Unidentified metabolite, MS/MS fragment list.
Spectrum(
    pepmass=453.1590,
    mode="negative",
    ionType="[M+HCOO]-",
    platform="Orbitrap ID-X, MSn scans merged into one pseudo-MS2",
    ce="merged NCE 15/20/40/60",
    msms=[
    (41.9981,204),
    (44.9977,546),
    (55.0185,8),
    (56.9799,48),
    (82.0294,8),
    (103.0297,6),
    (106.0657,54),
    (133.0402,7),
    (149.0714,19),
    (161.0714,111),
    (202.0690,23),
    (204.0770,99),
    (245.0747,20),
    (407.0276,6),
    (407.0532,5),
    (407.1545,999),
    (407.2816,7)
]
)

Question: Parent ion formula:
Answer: C23H25N4O4S-
Question: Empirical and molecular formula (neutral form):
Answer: C22H24N4O2S
Question: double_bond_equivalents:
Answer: 13
Question: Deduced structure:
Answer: CC(C)c1ccc(-c2nc(C(=O)NCCC(=O)NCc3cccnc3)cs2)cc1
